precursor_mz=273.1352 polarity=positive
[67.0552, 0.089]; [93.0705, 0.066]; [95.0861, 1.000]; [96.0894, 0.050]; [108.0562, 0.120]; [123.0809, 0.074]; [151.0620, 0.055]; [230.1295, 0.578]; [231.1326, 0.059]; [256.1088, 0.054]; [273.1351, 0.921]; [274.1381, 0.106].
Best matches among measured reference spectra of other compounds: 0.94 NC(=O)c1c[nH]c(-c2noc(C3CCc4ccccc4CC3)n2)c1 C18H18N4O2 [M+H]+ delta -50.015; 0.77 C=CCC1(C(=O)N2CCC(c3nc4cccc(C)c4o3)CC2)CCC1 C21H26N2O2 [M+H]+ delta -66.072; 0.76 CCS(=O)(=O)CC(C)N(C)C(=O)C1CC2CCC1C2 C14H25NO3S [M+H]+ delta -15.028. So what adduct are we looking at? [M+H]+. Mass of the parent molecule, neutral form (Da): 272.1273. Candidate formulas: C14H16N4O2 (+2.2 ppm), C12H21N2O3P (-3.9 ppm), C9H17ClN8 (+5.3 ppm), C9H16F4N4O (+7.0 ppm), C13H20O6 (+7.1 ppm); 19 CHNOPSFCl formulas within 10 ppm. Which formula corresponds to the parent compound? C14H16N4O2. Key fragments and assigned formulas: 230.1295 C13H16N3O+; 108.0562 C5H6N3+; 95.0861 C7H11+; 93.0705 C7H9+; 67.0552 C5H7+. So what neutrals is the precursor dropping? CHNO (isocyanic acid) to 230.1295. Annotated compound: 5-(5-{bicyclo[2.2.1]heptan-2-yl}-1,2,4-oxadiazol-3-yl)-1H-pyrrole-3-carboxamide. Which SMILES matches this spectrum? NC(=O)c1c[nH]c(-c2noc(C3CC4CCC3C4)n2)c1. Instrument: Bruker timsTOF Pro 2. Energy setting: stepped 20/40/60 eV. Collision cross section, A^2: 175.3.
